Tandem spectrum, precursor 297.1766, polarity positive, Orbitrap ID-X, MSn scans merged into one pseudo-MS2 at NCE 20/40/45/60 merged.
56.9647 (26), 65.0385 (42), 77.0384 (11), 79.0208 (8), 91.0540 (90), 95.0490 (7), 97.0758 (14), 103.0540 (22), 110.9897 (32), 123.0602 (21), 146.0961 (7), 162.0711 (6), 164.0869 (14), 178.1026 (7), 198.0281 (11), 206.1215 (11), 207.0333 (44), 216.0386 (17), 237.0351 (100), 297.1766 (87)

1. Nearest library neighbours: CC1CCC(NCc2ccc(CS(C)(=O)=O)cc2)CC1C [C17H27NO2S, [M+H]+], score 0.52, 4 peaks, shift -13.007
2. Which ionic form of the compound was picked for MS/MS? [M+H-H2O]+
3. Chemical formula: C19H23FN2O
4. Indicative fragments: 91.0540 = benzyl/tropylium; 77.0384 = phenyl
5. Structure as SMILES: OC(CN1CCN(Cc2ccccc2)CC1)c1ccc(F)cc1
